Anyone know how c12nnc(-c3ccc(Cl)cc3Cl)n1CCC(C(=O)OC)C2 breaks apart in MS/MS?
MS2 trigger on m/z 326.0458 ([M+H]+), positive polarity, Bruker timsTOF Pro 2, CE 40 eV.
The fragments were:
ms2 = [(78.034, 3), (95.061, 5), (171.973, 10), (225.994, 5), (227.002, 3), (251.002, 2), (264.010, 7), (266.025, 100), (294.020, 3), (326.047, 39)]
